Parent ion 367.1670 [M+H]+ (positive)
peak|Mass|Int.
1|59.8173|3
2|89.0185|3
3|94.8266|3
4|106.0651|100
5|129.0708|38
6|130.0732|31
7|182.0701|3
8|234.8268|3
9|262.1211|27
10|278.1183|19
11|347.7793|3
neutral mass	366.1580
candidate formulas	C19H19FN6O (-1.9 ppm), C18H26N2O4S (-4.4 ppm), C21H22N2O4 (+4.8 ppm), C11H26N8O2S2 (-6.3 ppm), C14H24F6N2S (+9.0 ppm); 80 CHNOPSFCl formulas within 10 ppm
formula	C21H22N2O4
fragments	278.1183 C18H16NO2+; 262.1211 C18H16NO+; 129.0708 C10H9+; 106.0651 C7H8N+
smiles	CC(=O)NCc1ccc(NC(=O)CC2(C(=O)O)Cc3ccccc3C2)cc1
instrument	Bruker timsTOF Pro 2
collision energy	40 eV
ccs	195.3
